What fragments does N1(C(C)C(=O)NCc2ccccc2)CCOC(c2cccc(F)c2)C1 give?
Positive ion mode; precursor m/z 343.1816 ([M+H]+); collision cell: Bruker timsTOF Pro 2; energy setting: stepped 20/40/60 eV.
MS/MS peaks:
91.055,88
103.055,20
109.046,62
123.061,24
135.055,35
136.057,31
147.061,26
148.057,31
150.072,24
164.088,151
205.134,68
208.114,999
343.182,405
Collision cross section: 188.6
